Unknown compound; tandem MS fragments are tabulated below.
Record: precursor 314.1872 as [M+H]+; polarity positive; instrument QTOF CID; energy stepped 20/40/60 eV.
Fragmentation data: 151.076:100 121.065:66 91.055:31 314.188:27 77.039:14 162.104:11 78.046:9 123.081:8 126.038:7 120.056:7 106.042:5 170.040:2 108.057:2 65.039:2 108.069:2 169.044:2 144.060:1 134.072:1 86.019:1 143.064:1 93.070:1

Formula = C18H23N3O2
Smiles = c1(N2CCCC2)ncccc1NCc1cc(OC)ccc1OC
Name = N-[(2,5-dimethoxyphenyl)methyl]-2-(pyrrolidin-1-yl)pyridin-3-amine
